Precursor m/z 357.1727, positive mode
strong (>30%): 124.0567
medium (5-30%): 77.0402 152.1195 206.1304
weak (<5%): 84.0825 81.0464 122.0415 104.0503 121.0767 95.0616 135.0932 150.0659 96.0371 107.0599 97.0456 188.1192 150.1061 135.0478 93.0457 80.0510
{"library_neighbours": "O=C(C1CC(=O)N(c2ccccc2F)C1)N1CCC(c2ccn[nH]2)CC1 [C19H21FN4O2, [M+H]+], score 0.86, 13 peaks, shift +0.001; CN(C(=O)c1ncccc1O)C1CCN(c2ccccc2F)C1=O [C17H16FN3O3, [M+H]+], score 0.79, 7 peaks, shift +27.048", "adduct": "[M+H]+", "formula": "C19H21FN4O2", "diagnostic_ions": "84.0825 = tetrahydropyridinium (piperidine type)", "name": "1-(2-fluorophenyl)-4-[4-(1H-pyrazol-4-yl)piperidine-1-carbonyl]pyrrolidin-2-one", "smiles": "O=C(C1CC(=O)N(c2ccccc2F)C1)N1CCC(c2cn[nH]c2)CC1", "instrument": "Bruker timsTOF Pro 2", "collision_energy": "60 eV", "ccs": "176.7"}
